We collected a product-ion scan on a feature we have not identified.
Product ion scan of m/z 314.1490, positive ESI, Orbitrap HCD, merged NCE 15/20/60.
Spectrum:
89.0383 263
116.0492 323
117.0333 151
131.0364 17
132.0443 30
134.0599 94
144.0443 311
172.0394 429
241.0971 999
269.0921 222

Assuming [M+H]+, what neutral mass results? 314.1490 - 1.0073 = 313.1417 Da.
My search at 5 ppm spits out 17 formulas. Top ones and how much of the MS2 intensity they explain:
C12H20ClN7O -0.2 ppm, 81%
C11H20N7O2P +0.4 ppm, 77%
C10H16FN9O2 +2.0 ppm, 77%
C17H19N3O3 -2.9 ppm, 100%
C8H21FN7O3P -3.3 ppm, 70%
In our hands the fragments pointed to C17H19N3O3: -2.9 ppm, RDBE 10.
Annotated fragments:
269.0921 C15H13N2O3+, loss of dimethylamine or ethylamine (C2H7N)
241.0971 C14H13N2O2+, loss of C3H7NO
172.0394 C10H6NO2+, loss of C7H14N2O
144.0443 C9H6NO+, loss of C8H14N2O2
116.0492 C8H6N+, loss of C9H14N2O3
For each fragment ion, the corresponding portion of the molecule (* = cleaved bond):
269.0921 *C(=O)C1CCCN1C(=O)c1ocnc1-c1ccccc1
241.0971 *C1CCCN1C(=O)c1ocnc1-c1ccccc1
172.0394 *C(=O)c1ocnc1-c1ccccc1
144.0443 *c1ocnc1-c1ccccc1
Verdict: CN(C)C(=O)C1CCCN1C(=O)c1ocnc1-c1ccccc1 (formula C17H19N3O3).
